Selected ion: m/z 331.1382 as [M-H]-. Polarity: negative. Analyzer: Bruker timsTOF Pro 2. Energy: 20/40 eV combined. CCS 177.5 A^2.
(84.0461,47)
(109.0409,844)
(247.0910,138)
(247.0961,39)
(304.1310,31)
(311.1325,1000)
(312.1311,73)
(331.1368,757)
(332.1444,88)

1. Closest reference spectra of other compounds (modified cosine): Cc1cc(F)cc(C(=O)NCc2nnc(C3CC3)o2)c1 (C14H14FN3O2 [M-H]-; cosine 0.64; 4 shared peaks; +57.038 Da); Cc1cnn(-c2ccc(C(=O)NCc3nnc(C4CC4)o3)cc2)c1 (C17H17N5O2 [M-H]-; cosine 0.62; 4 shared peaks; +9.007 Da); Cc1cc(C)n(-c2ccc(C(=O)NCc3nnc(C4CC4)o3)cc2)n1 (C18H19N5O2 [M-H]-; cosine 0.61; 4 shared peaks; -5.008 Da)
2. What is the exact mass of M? 332.1460
3. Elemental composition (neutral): C14H19F3N4O2
4. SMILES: FC(F)(F)CN1CCCC(C(=O)NCc2nnc(C3CC3)o2)C1
